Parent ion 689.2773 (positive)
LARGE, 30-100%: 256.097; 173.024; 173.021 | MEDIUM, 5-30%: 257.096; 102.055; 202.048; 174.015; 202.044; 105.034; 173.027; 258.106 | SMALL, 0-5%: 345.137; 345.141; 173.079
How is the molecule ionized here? [2M+H]+
Which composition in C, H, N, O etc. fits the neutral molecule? C16H19F3N2O3
Annotate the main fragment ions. 256.097 C15H14NO3+; 173.021 C8H4F3O+; 105.034 C7H5O+; 102.055 C4H8NO2+
Canonical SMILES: CN(CC(=O)O)C1CCN(C(=O)c2cccc(C(F)(F)F)c2)CC1
MS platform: Bruker timsTOF Pro 2
Collision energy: 60 eV
CCS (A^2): 245.9
